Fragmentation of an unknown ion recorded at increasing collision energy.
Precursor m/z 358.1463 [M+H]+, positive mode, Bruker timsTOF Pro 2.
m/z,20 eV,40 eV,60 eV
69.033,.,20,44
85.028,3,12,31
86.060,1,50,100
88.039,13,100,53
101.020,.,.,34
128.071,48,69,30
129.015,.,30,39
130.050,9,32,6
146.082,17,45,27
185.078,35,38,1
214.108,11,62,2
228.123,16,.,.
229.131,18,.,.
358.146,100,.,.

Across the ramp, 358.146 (C17H22F2NO5+) is the base peak at the low end and 86.060 (C4H8NO+) at the high end.
1. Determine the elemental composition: C17H21F2NO5
2. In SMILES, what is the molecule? CC(C)C(Oc1ccc(F)cc1F)C(=O)N1CCOC(CC(=O)O)C1
